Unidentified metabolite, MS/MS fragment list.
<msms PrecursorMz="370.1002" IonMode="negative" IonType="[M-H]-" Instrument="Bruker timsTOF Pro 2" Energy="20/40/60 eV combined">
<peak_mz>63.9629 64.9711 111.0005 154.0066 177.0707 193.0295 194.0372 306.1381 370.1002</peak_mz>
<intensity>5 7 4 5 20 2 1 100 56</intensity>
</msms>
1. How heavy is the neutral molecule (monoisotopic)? 371.1070
2. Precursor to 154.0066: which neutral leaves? C9H16N2O2S
3. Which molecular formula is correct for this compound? C16H22ClN3O3S
4. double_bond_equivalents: 7
5. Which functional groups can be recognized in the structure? amide, tertiary amine, sulfonamide, benzene ring, piperidine, aryl chloride
6. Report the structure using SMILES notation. CN1CCC(NS(=O)(=O)C2CN(C(=O)c3cccc(Cl)c3)C2)CC1
